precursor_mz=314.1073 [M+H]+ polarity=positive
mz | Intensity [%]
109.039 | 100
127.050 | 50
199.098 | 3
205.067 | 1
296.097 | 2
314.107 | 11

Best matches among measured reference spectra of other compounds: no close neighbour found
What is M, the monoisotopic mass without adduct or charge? 313.0997
What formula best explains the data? C15H15N5OS
Main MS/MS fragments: 199.098 C11H11N4+, 109.039 C5H5N2O+
Predicted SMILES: Cc1csc(Nc2ccc(NC(=O)c3ccn(C)n3)cc2)n1
Which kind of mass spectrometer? Orbitrap ID-X
Energy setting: NCE 30
